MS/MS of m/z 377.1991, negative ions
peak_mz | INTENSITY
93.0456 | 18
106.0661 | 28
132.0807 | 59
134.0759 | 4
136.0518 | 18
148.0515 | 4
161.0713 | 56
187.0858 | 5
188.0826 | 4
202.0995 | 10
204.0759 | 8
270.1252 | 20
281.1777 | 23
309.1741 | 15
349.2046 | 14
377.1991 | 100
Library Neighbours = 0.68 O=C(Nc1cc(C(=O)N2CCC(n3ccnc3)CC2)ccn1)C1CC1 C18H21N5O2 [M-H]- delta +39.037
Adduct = [M-H]-
Neutral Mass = 378.2056
Formula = C22H26N4O2
Fragments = 349.2046 C21H25N4O-; 281.1777 C17H21N4-; 270.1252 C15H16N3O2-; 161.0713 C9H9N2O-; 136.0518 C6H6N3O-; 132.0807 C9H10N-; 106.0661 C7H8N-; 93.0456 C5H5N2-
Neutral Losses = CO (carbon monoxide) to 349.2046
Smiles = Cc1cccc(NC2CCN(C(=O)c3ccnc(NC(=O)C4CC4)c3)CC2)c1
Instrument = Bruker timsTOF Pro 2
Collision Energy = 40 eV
Ccs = 212.4
